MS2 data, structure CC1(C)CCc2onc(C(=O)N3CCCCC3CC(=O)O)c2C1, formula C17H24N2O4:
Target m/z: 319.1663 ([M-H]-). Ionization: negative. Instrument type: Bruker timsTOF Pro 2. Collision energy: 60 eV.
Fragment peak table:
intense [over 30%]: 150.0922
moderate [5 to 30%]: 94.0284, 94.0654
faint [up to 5%]: 134.0602
